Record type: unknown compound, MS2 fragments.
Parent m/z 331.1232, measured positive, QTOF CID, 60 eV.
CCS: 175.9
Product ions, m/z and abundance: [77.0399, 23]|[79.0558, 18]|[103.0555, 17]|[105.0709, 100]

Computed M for [M+H]+: 331.1232 - 1.0073 = 330.1159
Accurate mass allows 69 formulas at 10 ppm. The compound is C16H18N4O2S (+2.7 ppm, 10 rings plus double bonds).
Proposed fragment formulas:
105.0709 C8H9+, loss of C8H10N4O2S
103.0555 C8H7+, loss of C8H12N4O2S
79.0558 C6H7+, loss of C10H12N4O2S
77.0399 C6H5+, loss of C10H14N4O2S; phenyl
Substructures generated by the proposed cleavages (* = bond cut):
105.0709 *Cc1ccccc1C
103.0555 *Cc1ccccc1C
79.0558 *c1ccccc1*
77.0399 *c1ccccc1*
ID: Cc1ccccc1CS(=O)(=O)NCCNc1ncccc1C#N  FORMULA: C16H18N4O2S
